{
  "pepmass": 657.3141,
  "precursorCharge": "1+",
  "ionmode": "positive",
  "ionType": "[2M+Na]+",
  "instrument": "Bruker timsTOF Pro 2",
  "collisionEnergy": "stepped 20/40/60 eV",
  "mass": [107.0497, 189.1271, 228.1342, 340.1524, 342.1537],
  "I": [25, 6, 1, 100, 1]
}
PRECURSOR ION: C36H46N2NaO8+
FRAGMENTS: 340.1524 C18H23NNaO4+; 189.1271 C13H17O+; 107.0497 C7H7O+
DIAGNOSTIC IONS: 107.0497 = hydroxybenzyl
FORMULA: C18H23NO4
RDBE: 8
GROUPS: carboxylic acid, amide, benzene ring
NAME: 1-({[4-(cyclohexyloxy)phenyl]methyl}carbamoyl)cyclopropane-1-carboxylic acid
SMILES: O=C(O)C1(C(=O)NCc2ccc(OC3CCCCC3)cc2)CC1
